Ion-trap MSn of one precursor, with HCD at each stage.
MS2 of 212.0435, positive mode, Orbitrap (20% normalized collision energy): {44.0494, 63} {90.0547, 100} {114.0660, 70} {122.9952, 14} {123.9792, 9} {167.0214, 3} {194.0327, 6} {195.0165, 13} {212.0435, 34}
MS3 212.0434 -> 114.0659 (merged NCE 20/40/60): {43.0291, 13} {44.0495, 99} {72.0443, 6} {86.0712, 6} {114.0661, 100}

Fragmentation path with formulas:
C4H11N3O5P+ -(H3O4P)-> C4H8N3O+
{"adduct": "[M+H]+", "formula": "C4H10N3O5P", "class": "Amino acids, peptides, and analogues", "np_class": "Amino acids and Peptides / Small peptides", "name": "Phosphocreatine", "smiles": "CN(CC(=O)O)C(N)=NP(=O)(O)O"}
